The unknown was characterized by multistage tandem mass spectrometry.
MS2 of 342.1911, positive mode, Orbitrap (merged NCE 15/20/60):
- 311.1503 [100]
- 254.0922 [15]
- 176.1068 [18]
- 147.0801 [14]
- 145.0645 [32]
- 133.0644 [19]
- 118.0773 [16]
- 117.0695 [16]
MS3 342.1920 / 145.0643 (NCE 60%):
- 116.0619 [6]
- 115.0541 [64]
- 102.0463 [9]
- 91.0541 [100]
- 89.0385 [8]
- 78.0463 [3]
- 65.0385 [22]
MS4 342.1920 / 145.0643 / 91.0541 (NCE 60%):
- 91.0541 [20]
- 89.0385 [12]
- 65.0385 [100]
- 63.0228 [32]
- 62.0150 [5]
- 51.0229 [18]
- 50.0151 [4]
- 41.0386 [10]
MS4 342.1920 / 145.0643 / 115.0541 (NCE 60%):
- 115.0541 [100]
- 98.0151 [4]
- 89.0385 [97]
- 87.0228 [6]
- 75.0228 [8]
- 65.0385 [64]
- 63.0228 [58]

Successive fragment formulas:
C18H24N5O2+, minus C8H15N5O gives C10H9O+, minus C3H2O gives C7H7+
C18H24N5O2+, minus C8H15N5O gives C10H9O+, minus CH2O gives C9H7+
Adduct	[M+H]+
Formula	C18H23N5O2
Smiles	CNCc1c(C)cc(C(=O)Nc2cn[nH]c2C(=O)NC2CC2)cc1C
